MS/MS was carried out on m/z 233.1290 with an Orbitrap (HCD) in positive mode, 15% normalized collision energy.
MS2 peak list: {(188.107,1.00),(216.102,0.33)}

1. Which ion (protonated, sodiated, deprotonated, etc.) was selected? [M+H]+
2. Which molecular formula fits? C13H16N2O2
3. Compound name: E1R
4. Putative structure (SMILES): CC1C(c2ccccc2)CC(=O)N1CC(N)=O
